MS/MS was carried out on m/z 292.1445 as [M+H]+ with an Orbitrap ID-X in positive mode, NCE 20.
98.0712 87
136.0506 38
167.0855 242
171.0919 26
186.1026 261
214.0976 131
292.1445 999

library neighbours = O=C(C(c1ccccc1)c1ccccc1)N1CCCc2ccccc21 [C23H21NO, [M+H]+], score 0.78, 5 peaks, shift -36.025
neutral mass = 291.1372
candidate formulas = C18H17N3O (+0.2 ppm), C10H18F5N3O (+0.8 ppm), C10H21N5O3S (+2.4 ppm), C7H20ClF2N7O (-4.7 ppm); 9 CHNOPSFCl formulas within 5 ppm
formula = C18H17N3O
fragments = 214.0976 C12H12N3O+, 186.1026 C11H12N3+, 167.0855 C13H11+
groups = amide; benzene ring; pyrazole
smiles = Cn1cc(NC(=O)C(c2ccccc2)c2ccccc2)cn1
